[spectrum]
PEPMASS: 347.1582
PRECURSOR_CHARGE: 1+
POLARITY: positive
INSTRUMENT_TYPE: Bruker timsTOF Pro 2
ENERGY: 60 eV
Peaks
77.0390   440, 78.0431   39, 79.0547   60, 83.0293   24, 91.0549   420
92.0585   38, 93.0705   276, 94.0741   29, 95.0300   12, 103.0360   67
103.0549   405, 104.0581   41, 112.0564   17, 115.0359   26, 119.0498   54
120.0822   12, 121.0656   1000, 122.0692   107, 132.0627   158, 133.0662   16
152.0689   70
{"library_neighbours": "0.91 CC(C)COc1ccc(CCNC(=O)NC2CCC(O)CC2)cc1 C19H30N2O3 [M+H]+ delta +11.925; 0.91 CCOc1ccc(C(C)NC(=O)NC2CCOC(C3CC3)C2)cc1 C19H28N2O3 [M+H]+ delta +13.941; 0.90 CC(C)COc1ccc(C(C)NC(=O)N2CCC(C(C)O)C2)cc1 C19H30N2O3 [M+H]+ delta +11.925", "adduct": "[M+H]+", "formula": "C16H21F3N2O3", "precursor_ion": "C16H22F3N2O3+", "smiles": "COC1(C(F)(F)F)CCN(C(=O)NC2CCCc3occc32)CC1"}
